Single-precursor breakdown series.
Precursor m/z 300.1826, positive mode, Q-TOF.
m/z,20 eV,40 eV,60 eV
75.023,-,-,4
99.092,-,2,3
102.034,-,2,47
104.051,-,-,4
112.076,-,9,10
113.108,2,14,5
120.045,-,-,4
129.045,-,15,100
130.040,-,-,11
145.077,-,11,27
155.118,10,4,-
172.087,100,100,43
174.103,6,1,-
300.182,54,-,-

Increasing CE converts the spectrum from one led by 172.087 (C10H10N3+) to one led by 129.045 (C8H5N2+).
ADDUCT: [M+H]+
FRAGMENTS: 172.087 C10H10N3+, 129.045 C8H5N2+, 113.108 C6H13N2+, 112.076 C6H10NO+
FORMULA: C16H21N5O
NAME: 1-(4-{2-[(quinoxalin-2-yl)amino]ethyl}piperazin-1-yl)ethan-1-one
SMILES: CC(=O)N1CCN(CCNc2cnc3ccccc3n2)CC1
